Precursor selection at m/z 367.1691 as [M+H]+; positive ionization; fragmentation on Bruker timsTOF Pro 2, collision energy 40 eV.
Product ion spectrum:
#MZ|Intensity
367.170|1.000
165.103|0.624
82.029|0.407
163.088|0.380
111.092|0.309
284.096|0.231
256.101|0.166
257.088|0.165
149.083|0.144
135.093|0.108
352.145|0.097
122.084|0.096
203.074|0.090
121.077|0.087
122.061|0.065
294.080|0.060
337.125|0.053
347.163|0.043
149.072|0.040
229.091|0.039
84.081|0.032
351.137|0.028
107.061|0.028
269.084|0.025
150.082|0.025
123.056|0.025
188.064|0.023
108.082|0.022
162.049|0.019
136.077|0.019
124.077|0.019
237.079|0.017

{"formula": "C16H20F2N6O2", "fragments": "352.145 C15H18F2N6O2+, 337.125 C14H15F2N6O2+, 294.080 C12H10F2N5O2+, 203.074 C7H9F2N4O+, 82.029 C4H4NO+", "groups": "amide; pyrimidine", "smiles": "CC(C)(C)c1ncc(C(=O)N2CCn3c(nn(CC(F)F)c3=O)C2)cn1"}
